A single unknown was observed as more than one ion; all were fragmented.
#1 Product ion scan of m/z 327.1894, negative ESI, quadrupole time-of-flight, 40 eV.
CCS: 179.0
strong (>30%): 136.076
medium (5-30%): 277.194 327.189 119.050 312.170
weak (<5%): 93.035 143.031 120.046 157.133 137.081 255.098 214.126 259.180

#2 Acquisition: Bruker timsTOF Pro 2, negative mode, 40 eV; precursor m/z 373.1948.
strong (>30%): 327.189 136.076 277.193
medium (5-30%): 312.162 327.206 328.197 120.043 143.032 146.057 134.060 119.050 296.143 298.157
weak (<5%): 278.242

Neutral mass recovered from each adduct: 328.1967 from 327.1894 as [M-H]-, 328.1966 from 373.1948 as [M+HCOO]-.
Question: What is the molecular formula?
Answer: C17H26F2N2O2
Question: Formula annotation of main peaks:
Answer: from the [M-H]- precursor, 312.170 C16H22F2N2O2-, 277.194 C16H25N2O2-, 136.076 C8H10NO-, 119.050 C8H7O-, 93.035 C6H5O-
Question: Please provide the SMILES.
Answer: CNC(CC(C)(C)C)C(=O)NC(C)c1cccc(OC(F)F)c1
